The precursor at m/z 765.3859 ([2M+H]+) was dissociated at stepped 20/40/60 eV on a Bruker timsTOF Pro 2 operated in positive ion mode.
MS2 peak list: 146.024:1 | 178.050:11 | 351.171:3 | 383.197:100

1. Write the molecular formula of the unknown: C22H26N2O4
2. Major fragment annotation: 383.197 C22H27N2O4+; 351.171 C21H23N2O3+; 178.050 C9H8NO3+
3. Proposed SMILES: COC(=O)Nc1cccc(C(=O)N2CCC(Cc3ccc(OC)cc3)CC2)c1
